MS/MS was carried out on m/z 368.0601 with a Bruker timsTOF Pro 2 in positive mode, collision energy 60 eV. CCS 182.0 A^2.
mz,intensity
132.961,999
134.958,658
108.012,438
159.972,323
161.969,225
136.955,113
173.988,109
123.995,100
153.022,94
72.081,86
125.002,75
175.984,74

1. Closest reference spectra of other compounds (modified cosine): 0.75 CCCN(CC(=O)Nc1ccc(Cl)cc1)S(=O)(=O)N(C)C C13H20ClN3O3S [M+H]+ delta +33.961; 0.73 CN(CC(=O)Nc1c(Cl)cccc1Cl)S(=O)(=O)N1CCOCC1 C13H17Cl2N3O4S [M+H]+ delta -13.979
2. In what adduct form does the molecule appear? [M+H]+
3. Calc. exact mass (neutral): 367.0524
4. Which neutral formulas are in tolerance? C12H11ClFN9S (-0.7 ppm), C13H19Cl2N3O3S (+1.1 ppm), C15H9F4N5S (+3.7 ppm), C10H17Cl2F2N3O5 (+4.1 ppm), C16H9N5O6 (-6.7 ppm); 141 CHNOPSFCl formulas within 10 ppm
5. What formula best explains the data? C13H19Cl2N3O3S
6. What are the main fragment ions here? 173.988 C7H6Cl2N+, 123.995 C6H3ClN+, 108.012 C2H6NO2S+, 72.081 C4H10N+
7. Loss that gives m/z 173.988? C6H14N2O3S
8. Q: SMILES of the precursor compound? CCCN(CC(=O)Nc1cc(Cl)ccc1Cl)S(=O)(=O)N(C)C
